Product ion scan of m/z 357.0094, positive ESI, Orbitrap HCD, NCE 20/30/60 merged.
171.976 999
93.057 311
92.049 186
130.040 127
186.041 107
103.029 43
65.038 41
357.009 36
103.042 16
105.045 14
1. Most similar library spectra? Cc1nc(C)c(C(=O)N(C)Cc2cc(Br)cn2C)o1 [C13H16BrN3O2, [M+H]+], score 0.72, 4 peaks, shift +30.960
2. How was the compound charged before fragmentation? [M+H]+
3. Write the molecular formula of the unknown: C14H9BrN6O
4. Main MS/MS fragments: 186.041 C8H4N5O+, 171.976 C6H7BrN+, 103.029 C6H3N2+, 93.057 C6H7N+, 92.049 C6H6N+
5. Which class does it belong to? N-phenylureas
6. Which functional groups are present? nitrile, urea, benzene ring, aryl bromide
7. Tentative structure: N(C(=O)Nc1ccccc1Br)c1ccc(C#N)c2n[nH]nc12
